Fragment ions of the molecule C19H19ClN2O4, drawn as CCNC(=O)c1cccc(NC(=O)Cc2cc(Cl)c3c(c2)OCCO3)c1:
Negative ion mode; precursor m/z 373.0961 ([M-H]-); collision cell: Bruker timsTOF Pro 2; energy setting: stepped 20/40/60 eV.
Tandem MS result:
#m/e;Height
118.029;0.17
154.990;0.33
183.021;0.13
189.067;1.00
209.001;0.03
373.096;0.91
CCS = 205.7
